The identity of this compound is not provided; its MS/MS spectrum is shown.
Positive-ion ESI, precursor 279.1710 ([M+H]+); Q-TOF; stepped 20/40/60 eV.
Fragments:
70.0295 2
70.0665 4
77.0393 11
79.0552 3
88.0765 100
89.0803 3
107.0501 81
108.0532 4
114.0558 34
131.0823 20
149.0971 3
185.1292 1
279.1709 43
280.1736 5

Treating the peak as [M+H]+ leaves a neutral of 279.1710 - 1.0073 = 278.1637 Da.
10 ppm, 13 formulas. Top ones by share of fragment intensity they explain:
C12H23FN2O4 -1.7 ppm, 60%
C15H22N2O3 +2.4 ppm, 96%
C9H23N6O2P +6.2 ppm, 60%
C8H19FN8O2 +8.0 ppm, 60%
Top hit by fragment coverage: C15H22N2O3 [+2.4 ppm, RDBE 6]
Assigned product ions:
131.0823 C5H11N2O2+, loss of C10H12O
114.0558 C5H8NO2+, loss of C10H15NO
107.0501 C7H7O+, loss of C8H16N2O2; hydroxybenzyl
88.0765 C4H10NO+, loss of C11H13NO2
77.0393 C6H5+, loss of C9H18N2O3; phenyl
Bond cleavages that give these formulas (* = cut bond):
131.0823 *NC(=O)N1CCOCC1
114.0558 *C(=O)N1CCOCC1
107.0501 *Cc1ccc(O)cc1
88.0765 *N1CCOCC1
The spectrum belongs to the C15H22N2O3 compound CC(CCc1ccc(O)cc1)NC(=O)N1CCOCC1.
Stereochemical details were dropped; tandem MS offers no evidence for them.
